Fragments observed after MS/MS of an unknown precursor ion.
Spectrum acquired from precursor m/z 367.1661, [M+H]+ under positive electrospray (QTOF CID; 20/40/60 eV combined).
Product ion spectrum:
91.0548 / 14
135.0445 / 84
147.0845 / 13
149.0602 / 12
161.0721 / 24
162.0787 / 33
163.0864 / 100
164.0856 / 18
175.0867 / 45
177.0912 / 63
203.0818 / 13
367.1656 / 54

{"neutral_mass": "366.1580", "precursor_ion": "C21H23N2O4+", "diagnostic_ions": "91.0548 = benzyl/tropylium", "formula": "C21H22N2O4", "rdbe": "12", "smiles": "CC1(C)Cc2cccc(OCC(=O)Nc3ccc4c(c3)NC(=O)CC4)c2O1"}
